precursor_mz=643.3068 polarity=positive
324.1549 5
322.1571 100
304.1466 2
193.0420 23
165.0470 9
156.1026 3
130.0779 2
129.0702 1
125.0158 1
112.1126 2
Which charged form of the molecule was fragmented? [2M+H]+. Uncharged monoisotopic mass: 321.1496. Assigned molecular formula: C18H24ClNO2. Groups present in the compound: amide, alcohol, benzene ring, piperidine, aryl chloride. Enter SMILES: CC(O)C1CCN(C(=O)C2(Cc3cccc(Cl)c3)CC2)CC1. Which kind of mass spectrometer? Bruker timsTOF Pro 2. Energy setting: stepped 20/40/60 eV. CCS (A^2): 246.1.
